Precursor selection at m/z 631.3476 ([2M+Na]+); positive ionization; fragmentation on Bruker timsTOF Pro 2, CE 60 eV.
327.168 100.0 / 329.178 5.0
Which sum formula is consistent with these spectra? C17H24N2O3
